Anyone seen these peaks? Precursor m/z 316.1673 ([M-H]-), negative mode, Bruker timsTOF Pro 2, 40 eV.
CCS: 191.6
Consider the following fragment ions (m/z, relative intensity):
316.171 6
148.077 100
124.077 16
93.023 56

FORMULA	C17H23N3O3
SMILES	CC1(C)NC(=O)CCC1NC(=O)c1ccnc(OC2CCC2)c1
NAME	2-cyclobutoxy-N-(2,2-dimethyl-6-oxopiperidin-3-yl)pyridine-4-carboxamide
